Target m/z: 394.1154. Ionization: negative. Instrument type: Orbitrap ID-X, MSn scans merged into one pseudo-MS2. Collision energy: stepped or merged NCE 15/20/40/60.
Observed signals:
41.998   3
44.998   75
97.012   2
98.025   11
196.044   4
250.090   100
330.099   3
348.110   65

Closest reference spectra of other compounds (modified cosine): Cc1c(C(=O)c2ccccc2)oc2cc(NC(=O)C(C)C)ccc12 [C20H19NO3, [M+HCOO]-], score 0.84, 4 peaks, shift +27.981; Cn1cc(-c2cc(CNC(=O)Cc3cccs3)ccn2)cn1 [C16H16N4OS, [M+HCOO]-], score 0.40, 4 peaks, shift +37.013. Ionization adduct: [M+HCOO]-. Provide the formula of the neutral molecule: C18H23NO2S2. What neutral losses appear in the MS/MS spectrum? CH2O2 (formic acid from the adduct) to 348.110. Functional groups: amide, alcohol, thiophene. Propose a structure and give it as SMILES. CC(O)(CNC(=O)C1(c2cccs2)CCCC1)Cc1ccsc1.
